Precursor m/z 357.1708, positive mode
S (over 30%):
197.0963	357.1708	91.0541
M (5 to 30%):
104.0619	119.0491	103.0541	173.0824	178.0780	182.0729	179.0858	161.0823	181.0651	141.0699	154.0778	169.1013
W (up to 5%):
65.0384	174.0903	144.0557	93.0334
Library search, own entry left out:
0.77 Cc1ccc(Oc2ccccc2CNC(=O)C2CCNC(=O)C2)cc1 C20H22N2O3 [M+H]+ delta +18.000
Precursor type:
[M+H]+
Mass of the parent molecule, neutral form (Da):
356.1637
Which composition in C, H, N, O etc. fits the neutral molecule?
C22H20N4O
PRECURSOR_FORMULA:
C22H21N4O+
Which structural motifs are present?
aniline nitrogen; benzene ring; pyrimidine
Structure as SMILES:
Nc1ccc2ncnc(NCCc3ccc(Oc4ccccc4)cc3)c2c1
Instrument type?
Orbitrap ID-X
Which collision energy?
stepped or merged NCE 20/45/60
